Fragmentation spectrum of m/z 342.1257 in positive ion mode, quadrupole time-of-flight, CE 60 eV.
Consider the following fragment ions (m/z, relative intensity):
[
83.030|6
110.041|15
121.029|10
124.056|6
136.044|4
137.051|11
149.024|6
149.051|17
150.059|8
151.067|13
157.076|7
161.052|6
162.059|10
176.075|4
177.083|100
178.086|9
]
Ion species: [M+H]+. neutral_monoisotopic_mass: 341.1176. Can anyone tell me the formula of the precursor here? C18H17FN3O3+. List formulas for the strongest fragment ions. 177.083 C10H10FN2+; 151.067 C8H8FN2+; 149.051 C8H6FN2+. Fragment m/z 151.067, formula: C8H8FN2+. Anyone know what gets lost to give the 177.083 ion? C8H7NO3. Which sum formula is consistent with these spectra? C18H16FN3O3. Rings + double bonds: 12. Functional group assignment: carboxylic acid; amide; benzene ring; imidazole; aryl fluoride. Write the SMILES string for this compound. c1(F)cccc2c1nc(CCNC(=O)c1cccc(C(=O)O)c1)n2C. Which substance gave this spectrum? 3-{[2-(4-fluoro-1-methyl-1H-1,3-benzodiazol-2-yl)ethyl]carbamoyl}benzoic acid.
